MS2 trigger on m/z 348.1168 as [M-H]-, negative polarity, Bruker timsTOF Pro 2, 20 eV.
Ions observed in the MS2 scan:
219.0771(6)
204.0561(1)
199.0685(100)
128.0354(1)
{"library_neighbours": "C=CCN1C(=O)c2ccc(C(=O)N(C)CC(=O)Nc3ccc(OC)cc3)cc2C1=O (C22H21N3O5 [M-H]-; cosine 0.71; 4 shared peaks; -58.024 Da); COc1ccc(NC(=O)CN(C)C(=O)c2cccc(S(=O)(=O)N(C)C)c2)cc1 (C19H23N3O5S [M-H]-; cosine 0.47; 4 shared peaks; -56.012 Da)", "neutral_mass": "349.1238", "formula": "C17H17F2N3O3", "fragments": "219.0771 C11H11N2O3-; 199.0685 C9H9F2N2O-", "groups": "amide, methoxy, benzene ring, pyridine, aryl fluoride", "smiles": "COc1cccc(CC(=O)N(C)CC(=O)Nc2cc(F)cc(F)c2)n1", "name": "N-(3,5-difluorophenyl)-2-[2-(6-methoxypyridin-2-yl)-N-methylacetamido]acetamide"}
